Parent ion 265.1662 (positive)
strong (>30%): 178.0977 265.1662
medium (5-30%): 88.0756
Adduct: [M+H]+
Formula: C13H20N4O2
Fragments: 178.0977 C9H12N3O+, 88.0756 C4H10NO+
Neutral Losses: C4H9NO (morpholine) to 178.0977
Smiles: CC(C)(C)c1ncc(NC(=O)N2CCOCC2)cn1
Name: N-(2-tert-butylpyrimidin-5-yl)morpholine-4-carboxamide
Instrument: Orbitrap ID-X
Collision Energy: NCE 20%
